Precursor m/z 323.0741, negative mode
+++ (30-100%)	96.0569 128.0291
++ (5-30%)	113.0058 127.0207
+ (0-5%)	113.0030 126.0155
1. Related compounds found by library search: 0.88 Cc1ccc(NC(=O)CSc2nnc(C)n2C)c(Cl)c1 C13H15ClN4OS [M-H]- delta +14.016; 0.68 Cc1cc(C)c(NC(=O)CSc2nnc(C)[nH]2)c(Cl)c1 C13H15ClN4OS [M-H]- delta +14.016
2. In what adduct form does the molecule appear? [M-H]-
3. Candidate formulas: C14H17ClN4OS (+0.7 ppm), C7H16F3N4O5P (+1.0 ppm), C10H17ClN4O6 (-7.1 ppm), C10H21N4O2PS2 (-9.2 ppm); 83 CHNOPSFCl formulas within 10 ppm
4. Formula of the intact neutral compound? C14H17ClN4OS
5. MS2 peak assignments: 128.0291 C4H6N3S-, 96.0569 C4H6N3-
6. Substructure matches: amide, thioether, benzene ring, aryl chloride
7. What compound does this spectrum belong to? N-(2-chloro-4,6-dimethylphenyl)-2-[(4,5-dimethyl-4H-1,2,4-triazol-3-yl)sulfanyl]acetamide
8. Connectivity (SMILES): Cc1cc(C)c(NC(=O)CSc2nnc(C)n2C)c(Cl)c1
9. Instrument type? Bruker timsTOF Pro 2
10. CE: 60 eV
11. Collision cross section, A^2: 174.4
